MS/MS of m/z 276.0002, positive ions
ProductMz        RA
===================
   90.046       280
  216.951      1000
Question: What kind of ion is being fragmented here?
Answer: [M+H]+
Question: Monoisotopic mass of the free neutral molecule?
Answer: 274.9919
Question: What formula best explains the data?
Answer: C8H10IN3
Question: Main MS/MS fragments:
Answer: 216.951 C7H6I+, 90.046 C7H6+
Question: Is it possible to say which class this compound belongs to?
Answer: Benzene and substituted derivatives / Halobenzenes
Question: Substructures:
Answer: guanidine; benzene ring
Question: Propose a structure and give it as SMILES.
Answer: c1ccc(I)cc1CN=C(N)N
Question: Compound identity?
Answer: Iobenguane
Question: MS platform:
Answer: Orbitrap ID-X
Question: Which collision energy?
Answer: NCE 45
